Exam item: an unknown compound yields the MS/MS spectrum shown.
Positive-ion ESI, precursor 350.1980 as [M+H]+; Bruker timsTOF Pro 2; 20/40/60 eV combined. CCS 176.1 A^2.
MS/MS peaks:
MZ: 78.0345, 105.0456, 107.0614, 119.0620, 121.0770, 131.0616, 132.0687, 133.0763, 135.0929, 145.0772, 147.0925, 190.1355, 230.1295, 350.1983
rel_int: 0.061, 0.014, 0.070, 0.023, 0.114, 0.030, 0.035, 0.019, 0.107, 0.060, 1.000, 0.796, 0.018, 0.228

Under [M+H]+, neutral M equals 350.1980 - 1.0073 = 349.1907 Da.
30 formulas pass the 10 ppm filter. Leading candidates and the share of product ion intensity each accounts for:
C20H23N5O +1.3 ppm, 100%
C17H24FN5O2 -1.9 ppm, 100%
C18H28N3O2P -3.4 ppm, 100%
C19H28ClN3O -3.9 ppm, 100%
Tie-break: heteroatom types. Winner C20H23N5O (+1.3 ppm, RDBE 12); runner-up C17H24FN5O2 needs more element kinds.
Observed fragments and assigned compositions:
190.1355 C11H16N3+, loss of C9H8N2O
147.0925 C9H11N2+, loss of C11H13N3O
145.0772 C9H9N2+, loss of C11H15N3O
135.0929 C8H11N2+, loss of C12H13N3O
132.0687 C8H8N2+, loss of C12H16N3O
131.0616 C8H7N2+, loss of C12H17N3O
121.0770 C7H9N2+, loss of C13H15N3O
107.0614 C6H7N2+, loss of C14H17N3O
78.0345 C5H4N+, loss of C15H20N4O
Explained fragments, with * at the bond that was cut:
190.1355 *CN1CCCN(c2ccccn2)CC1
78.0345 *c1ccccn1
Structure: c1ccc(-c2noc(CCN3CCCN(c4ccccn4)CC3)n2)cc1 (C20H23N5O).
